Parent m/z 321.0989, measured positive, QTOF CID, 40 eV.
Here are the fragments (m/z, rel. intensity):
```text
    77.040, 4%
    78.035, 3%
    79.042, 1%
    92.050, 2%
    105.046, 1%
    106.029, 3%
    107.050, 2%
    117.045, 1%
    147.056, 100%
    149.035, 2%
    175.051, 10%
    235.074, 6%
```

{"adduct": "[M+H]+", "neutral_mass": "320.0909", "precursor_ion": "C17H13N4O3+", "fragments": "175.051 C9H7N2O2+, 147.056 C8H7N2O+, 77.040 C6H5+", "diagnostic_ions": "77.040 = phenyl", "formula": "C17H12N4O3", "rdbe": "14", "groups": "methoxy; benzene ring; pyridine", "smiles": "COc1ccc(-c2noc(-c3cc(-c4cccnc4)on3)n2)cc1"}
